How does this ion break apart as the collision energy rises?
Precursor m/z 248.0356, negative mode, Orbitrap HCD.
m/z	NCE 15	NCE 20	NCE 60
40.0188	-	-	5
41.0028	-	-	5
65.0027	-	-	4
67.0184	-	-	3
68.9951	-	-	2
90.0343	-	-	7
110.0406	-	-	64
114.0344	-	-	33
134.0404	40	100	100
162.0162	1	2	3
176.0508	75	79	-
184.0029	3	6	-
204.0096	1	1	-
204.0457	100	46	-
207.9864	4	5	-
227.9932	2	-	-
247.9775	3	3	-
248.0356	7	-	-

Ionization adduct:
[M-H]-
Predicted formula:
C12H8FNO4
Annotation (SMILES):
O=C(O)c1coc(C(=O)Nc2cccc(F)c2)c1
